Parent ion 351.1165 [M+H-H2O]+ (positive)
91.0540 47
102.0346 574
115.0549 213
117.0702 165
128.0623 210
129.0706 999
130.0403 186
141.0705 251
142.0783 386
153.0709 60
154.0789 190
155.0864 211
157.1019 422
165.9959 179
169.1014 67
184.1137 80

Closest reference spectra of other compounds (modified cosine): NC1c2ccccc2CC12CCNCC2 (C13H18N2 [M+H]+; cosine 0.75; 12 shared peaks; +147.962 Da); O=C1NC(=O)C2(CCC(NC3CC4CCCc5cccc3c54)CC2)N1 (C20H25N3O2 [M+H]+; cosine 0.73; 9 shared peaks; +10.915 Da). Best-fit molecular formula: C20H20N2O3S. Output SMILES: N#Cc1cccc(S(=O)(=O)N2CCC3(CC2)OCCc2ccccc23)c1. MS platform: Bruker timsTOF Pro 2. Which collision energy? 40 eV. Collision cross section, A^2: 176.2.
